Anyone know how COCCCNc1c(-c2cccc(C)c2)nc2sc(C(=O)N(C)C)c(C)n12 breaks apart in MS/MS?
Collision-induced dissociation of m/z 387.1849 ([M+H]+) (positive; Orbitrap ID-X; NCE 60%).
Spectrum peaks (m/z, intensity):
|mz|Relative [%]|
|-----|-----|
|288.116|14|
|243.058|25|
|162.037|100|
|72.044|11|
